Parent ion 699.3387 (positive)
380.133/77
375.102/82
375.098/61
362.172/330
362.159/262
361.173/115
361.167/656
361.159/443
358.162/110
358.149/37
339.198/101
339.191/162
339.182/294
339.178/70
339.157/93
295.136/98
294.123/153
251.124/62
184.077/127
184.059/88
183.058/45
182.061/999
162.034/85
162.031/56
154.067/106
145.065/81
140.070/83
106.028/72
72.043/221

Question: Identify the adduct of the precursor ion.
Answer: [2M+Na]+
Question: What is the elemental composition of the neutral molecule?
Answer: C19H22N4O2
Question: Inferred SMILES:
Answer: C(=O)(c1cncc(-c2ccccc2)c1)N1CCN(C(=O)N(C)C)CC1
Question: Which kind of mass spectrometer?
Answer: Bruker timsTOF Pro 2
Question: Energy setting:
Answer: 60 eV
Question: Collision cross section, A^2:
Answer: 256.1
